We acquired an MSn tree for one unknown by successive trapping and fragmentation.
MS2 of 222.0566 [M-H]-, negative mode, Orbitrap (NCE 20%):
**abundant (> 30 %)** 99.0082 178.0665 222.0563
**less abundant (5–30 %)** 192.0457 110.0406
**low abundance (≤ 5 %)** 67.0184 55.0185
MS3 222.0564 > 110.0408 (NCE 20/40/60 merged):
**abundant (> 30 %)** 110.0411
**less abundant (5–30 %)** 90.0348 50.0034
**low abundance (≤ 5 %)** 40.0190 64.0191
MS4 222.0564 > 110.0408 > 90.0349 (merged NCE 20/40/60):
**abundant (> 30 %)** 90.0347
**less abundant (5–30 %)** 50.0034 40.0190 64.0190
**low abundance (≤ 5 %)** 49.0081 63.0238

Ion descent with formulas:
C11H9FNO3- -(C5H4O3)-> C6H5FN- -(FH)-> C6H4N-
FORMULA: C11H10FNO3
SMILES: O=C(O)C1CC(=O)N(c2cccc(F)c2)C1
